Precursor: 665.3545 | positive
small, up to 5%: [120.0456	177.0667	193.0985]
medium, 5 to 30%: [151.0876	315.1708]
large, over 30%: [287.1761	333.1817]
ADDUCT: [2M+H]+
NEUTRAL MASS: 332.1736
FORMULA: C18H24N2O4
FRAGMENTS: 333.1817 C18H25N2O4+; 315.1708 C18H23N2O3+; 287.1761 C17H23N2O2+; 193.0985 C10H13N2O2+; 151.0876 C8H11N2O+
SMILES: CNC(=O)c1ccc(NC(=O)CC2(C(=O)O)CCCCCC2)cc1
NAME: 1-({[4-(methylcarbamoyl)phenyl]carbamoyl}methyl)cycloheptane-1-carboxylic acid
INSTRUMENT: Bruker timsTOF Pro 2
COLLISION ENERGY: stepped 20/40/60 eV
CCS: 252.2
